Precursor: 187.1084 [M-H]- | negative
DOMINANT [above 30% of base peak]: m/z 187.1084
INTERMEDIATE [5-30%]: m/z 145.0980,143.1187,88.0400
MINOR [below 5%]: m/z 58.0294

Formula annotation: C8H16N2O3
Precursor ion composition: C8H15N2O3-
Instrument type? Orbitrap ID-X
Energy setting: 20% (normalized)
